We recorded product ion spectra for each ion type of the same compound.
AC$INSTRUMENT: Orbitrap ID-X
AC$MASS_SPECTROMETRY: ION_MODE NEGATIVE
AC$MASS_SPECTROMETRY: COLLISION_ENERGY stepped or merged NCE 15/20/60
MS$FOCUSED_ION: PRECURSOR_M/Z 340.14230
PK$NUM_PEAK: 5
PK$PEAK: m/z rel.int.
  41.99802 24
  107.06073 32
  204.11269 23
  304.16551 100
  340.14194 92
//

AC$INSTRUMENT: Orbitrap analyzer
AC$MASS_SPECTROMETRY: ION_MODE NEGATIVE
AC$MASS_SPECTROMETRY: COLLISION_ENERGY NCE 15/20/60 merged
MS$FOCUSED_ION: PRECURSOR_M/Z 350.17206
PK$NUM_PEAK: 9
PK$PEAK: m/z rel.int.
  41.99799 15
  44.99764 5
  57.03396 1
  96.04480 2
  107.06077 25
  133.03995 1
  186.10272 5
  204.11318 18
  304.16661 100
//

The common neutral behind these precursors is 305.1729 from 340.14230 as [M+Cl]-, 305.1739 from 350.17206 as [M+HCOO]-.
Provide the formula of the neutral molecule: C16H23N3O3
For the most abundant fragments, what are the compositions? from the [M+Cl]- precursor, 304.16551 C16H22N3O3-; 204.11269 C11H14N3O-; 107.06073 C6H7N2-; 41.99802 CNO-
Identify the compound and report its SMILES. CC(C)(C)OC(=O)N1CCC(C(=O)Nc2ccccc2N)C1
Record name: tert-butyl 3-[(2-aminophenyl)carbamoyl]pyrrolidine-1-carboxylate
